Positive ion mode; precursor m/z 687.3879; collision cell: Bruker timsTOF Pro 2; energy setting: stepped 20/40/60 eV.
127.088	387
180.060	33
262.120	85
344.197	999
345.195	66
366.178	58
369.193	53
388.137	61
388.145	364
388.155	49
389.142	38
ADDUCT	[2M+H]+
FORMULA	C19H25N3O3
GROUPS	urea, benzene ring
SMILES	Cc1cc(CN(C)C(=O)NCC2(c3ccccc3)CCOCC2)no1
